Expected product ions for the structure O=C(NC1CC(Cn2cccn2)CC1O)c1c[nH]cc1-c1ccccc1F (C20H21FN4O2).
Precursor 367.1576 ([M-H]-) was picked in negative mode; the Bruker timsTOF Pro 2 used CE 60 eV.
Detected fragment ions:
133.0458 5
140.0507 23 C10H6N-
160.0569 100 C10H7FN-
183.0560 5 C11H7N2O-
185.0521 9 C11H6FN2-
CCS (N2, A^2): 189.1
